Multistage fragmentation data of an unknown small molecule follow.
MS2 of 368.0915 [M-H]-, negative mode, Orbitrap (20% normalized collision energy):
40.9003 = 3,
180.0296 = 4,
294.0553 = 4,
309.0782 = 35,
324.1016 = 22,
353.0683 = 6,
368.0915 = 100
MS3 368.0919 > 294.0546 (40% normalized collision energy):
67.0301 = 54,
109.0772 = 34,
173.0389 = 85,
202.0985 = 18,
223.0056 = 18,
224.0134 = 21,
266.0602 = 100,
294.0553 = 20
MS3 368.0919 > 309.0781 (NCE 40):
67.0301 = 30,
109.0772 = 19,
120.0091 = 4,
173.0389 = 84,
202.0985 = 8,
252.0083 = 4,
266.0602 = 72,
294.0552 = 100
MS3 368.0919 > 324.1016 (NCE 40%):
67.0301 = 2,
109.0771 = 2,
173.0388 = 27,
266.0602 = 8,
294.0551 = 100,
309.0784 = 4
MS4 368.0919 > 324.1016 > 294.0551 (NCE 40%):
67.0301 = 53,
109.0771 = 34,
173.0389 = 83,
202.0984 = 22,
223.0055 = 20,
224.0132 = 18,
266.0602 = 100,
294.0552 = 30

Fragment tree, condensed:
C15H18N3O6S- -(C3H6O2)-> C12H12N3O4S-
C15H18N3O6S- -(CO2)-> C14H18N3O4S- -(C2H6)-> C12H12N3O4S-
Q: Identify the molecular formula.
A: C15H19N3O6S
Q: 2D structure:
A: COc1cc(C(=O)O)cc(NS(=O)(=O)c2cnn(C(C)C)c2)c1OC
